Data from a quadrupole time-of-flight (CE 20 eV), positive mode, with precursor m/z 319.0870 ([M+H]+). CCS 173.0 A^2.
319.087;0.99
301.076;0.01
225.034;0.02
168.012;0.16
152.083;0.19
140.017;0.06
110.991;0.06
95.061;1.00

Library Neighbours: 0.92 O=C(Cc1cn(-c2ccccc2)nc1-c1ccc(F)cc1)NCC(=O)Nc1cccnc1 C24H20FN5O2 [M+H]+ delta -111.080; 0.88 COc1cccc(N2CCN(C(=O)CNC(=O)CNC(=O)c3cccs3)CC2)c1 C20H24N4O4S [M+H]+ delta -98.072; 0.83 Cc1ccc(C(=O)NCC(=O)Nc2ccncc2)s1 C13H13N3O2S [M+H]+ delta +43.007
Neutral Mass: 318.0787
Formula: C14H14N4O3S
Fragments: 168.012 C7H6NO2S+, 152.083 C7H10N3O+, 140.017 C6H6NOS+, 110.991 C5H3OS+, 95.061 C5H7N2+
Smiles: O=C(CNC(=O)c1cccs1)NCC(=O)Nc1ccncc1
